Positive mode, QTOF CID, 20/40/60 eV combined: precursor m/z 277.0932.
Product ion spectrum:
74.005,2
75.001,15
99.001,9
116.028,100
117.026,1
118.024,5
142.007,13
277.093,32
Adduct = [M+H]+
Formula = C10H14F2N4OS
Smiles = Cc1nnc(NC(=O)NCCC2CC(F)(F)C2)s1
Name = 3-[2-(3,3-difluorocyclobutyl)ethyl]-1-(5-methyl-1,3,4-thiadiazol-2-yl)urea
